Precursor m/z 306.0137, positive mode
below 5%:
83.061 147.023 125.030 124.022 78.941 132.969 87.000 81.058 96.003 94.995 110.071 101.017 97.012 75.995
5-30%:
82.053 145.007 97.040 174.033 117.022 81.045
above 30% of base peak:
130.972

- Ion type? [M+H]+
- Identify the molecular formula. C10H12ClN3O2S2
- Functional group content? sulfonamide; thiophene; pyrazole; aryl chloride
- Proposed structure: CN(Cc1ccc(Cl)s1)S(=O)(=O)c1ccnn1C
- Instrument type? Bruker timsTOF Pro 2
- Which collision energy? 40 eV
- CCS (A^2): 160.6
